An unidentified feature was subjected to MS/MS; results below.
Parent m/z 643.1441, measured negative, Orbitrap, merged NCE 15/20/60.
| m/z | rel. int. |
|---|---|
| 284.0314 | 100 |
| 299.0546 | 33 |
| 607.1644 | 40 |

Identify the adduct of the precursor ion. [M+Cl]-. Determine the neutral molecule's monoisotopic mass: 608.1741. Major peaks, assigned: 607.1644 C28H31O15-. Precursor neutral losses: ClH (hydrogen chloride) to 607.1644. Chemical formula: C28H32O15. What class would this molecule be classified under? Flavonoids / Flavonoid glycosides. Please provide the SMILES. COc1ccc(-c2cc(=O)c3c(O)cc(OC4OC(COC5OC(C)C(O)C(O)C5O)C(O)C(O)C4O)cc3o2)cc1O. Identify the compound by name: diosmin. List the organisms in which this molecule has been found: Citrus reticulata, Citrus deliciosa, Pratia nummularia and others.
